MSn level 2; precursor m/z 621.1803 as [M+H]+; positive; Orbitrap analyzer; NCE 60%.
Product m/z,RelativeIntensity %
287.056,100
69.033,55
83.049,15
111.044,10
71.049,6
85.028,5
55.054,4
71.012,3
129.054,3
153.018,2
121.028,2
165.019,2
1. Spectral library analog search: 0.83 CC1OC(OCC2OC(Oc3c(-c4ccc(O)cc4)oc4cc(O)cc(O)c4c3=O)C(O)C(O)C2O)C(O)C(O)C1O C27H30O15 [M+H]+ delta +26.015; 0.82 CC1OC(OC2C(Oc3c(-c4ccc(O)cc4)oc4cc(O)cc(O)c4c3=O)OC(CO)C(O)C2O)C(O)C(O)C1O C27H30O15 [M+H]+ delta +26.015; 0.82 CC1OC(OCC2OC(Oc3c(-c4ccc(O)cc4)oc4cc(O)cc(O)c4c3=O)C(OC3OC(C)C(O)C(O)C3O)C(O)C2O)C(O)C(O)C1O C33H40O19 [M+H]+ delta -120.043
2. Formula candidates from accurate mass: C29H32O15 (-1.8 ppm), C25H33ClF3N6O3PS (+2.8 ppm), C25H27F3N10O2S2 (+2.9 ppm); 497 CHNOPSFCl formulas within 5 ppm
3. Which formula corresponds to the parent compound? C29H32O15
4. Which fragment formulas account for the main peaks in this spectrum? 287.056 C15H11O6+, 111.044 C6H7O2+, 85.028 C4H5O2+, 83.049 C5H7O+, 71.049 C4H7O+, 71.012 C3H3O2+, 69.033 C4H5O+, 55.054 C4H7+
5. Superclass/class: Phenylpropanoids and polyketides > Flavonoids > Flavonoid glycosides
6. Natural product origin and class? Shikimates and Phenylpropanoids > Flavonoids > Flavonols
7. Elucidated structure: C1(Oc2c(-c3ccc(O)cc3)oc3cc(OC4OC(C)C(O)C(O)C4O)cc(O)c3c2=O)OC(C)C(OC(C)=O)C(O)C1O
8. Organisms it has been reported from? Epimedium sutchuenense, Dryopteris crassirhizoma
